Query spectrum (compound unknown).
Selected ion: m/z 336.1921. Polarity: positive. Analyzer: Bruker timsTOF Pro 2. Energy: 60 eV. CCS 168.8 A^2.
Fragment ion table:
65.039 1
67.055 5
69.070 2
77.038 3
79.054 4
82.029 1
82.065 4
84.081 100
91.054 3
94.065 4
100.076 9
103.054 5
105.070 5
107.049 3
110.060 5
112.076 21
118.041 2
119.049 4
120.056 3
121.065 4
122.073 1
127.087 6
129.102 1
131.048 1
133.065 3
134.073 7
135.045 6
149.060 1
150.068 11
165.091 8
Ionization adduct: [M+H]+. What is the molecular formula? C17H25N3O4. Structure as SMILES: C(=O)(NCCc1ccc(OC)c(OC)c1)N1CCCC(C(N)=O)C1.
